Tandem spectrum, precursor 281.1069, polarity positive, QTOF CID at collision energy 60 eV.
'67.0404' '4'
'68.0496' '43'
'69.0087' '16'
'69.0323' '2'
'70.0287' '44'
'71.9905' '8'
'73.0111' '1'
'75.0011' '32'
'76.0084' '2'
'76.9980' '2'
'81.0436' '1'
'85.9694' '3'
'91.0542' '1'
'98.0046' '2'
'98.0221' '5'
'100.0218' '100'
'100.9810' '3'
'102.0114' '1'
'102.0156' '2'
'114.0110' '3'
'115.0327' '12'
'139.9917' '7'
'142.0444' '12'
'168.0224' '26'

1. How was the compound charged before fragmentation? [M+H]+
2. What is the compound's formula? C12H16N4O2S
3. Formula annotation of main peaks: 168.0224 C6H6N3OS+; 142.0444 C5H8N3S+; 139.9917 C4H2N3OS+; 114.0110 C3H4N3S+; 70.0287 C3H4NO+; 69.0087 C2HN2O+; 68.0496 C4H6N+; 67.0404 C4H5N+
4. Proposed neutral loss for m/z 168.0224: C6H11NO
5. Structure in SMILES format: O=C(Nc1nc(C2CC2)ns1)N1CCC2(O)CC2C1
